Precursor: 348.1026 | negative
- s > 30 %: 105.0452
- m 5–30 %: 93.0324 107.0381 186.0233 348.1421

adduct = [M-H]-
neutral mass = 349.1096
candidate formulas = C16H19N3O4S (+0.7 ppm), C19H15F4NO (+2.6 ppm), C16H20ClN5S (-8.4 ppm), C12H20F4NO4P (+9.4 ppm); 83 CHNOPSFCl formulas within 10 ppm
formula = C16H19N3O4S
precursor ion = C16H18N3O4S-
rdbe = 9
groups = amide, methoxy, sulfonamide, benzene ring
smiles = C1(NC(=O)c2cc[nH]c2C)CN(S(=O)(=O)c2ccc(OC)cc2)C1
instrument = Bruker timsTOF Pro 2
collision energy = stepped 20/40/60 eV
ccs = 194.5
